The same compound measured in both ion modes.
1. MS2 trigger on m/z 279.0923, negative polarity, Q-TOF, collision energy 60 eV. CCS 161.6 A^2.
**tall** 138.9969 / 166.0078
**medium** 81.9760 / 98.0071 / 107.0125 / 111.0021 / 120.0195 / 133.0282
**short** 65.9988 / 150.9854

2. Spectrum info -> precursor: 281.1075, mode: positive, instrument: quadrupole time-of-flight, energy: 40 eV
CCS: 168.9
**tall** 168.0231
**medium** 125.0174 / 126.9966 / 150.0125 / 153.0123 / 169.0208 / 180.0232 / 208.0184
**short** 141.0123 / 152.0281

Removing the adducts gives 280.0996 from 279.0923 as [M-H]-, 280.1002 from 281.1075 as [M+H]+.
{"formula": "C12H16N4O2S", "fragments": "from the [M-H]- precursor, 166.0078 C6H4N3OS-", "smiles": "CCC(C)NC(=O)Cn1cnc2snc(C)c2c1=O"}
